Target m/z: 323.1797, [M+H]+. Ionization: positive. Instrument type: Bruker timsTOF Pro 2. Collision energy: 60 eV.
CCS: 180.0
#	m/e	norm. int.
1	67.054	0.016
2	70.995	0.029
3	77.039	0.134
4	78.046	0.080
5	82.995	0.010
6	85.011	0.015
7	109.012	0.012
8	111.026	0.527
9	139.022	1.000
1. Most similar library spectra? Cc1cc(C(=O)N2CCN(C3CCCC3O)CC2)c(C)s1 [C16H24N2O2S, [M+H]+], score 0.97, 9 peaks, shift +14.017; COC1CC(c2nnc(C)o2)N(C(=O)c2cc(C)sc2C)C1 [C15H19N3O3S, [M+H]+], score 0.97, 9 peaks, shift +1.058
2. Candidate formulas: C25H22 (+0.8 ppm), C12H21F3N6O (-1.5 ppm), C16H31ClO2S (-2.8 ppm), C17H26N2O2S (+2.9 ppm); 29 CHNOPSFCl formulas within 10 ppm
3. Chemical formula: C17H26N2O2S
4. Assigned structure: CCCC(=O)NCC1CCCN(C(=O)c2cc(C)sc2C)C1
